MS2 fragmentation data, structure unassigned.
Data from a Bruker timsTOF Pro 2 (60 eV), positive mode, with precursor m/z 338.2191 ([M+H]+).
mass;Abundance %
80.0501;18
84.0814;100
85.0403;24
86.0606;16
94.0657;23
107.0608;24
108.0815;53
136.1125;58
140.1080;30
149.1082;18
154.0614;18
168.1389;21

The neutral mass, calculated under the [M+H]+ assumption, is 338.2191 - 1.0073 = 337.2118 Da.
At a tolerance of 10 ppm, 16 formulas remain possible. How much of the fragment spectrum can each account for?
C16H27N5O3 +1.3 ppm, 100%
C10H28N9O2P +4.3 ppm, 90%
C14H26F3N5O +8.5 ppm, 90%
Fragment-based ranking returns C16H27N5O3; error = +1.3 ppm, RDBE = 6.
Taking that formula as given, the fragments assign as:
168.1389 C10H18NO+, loss of C6H10N4O2
140.1080 C8H14NO+, loss of C8H14N4O2
136.1125 C9H14N+, loss of C7H14N4O3
108.0815 C7H10N+, loss of C9H18N4O3
107.0608 C6H7N2+, loss of C10H21N3O3
94.0657 C6H8N+, loss of C10H20N4O3
84.0814 C5H10N+, loss of C11H18N4O3
The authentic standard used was 1-(2-methoxyethyl)-N-[(1R,2S)-2-(3-methoxypyrrolidin-1-yl)cyclopentyl]-1H-1,2,3-triazole-4-carboxamide, C16H27N5O3, SMILES COCCn1cc(C(=O)NC2CCCC2N2CCC(OC)C2)nn1.
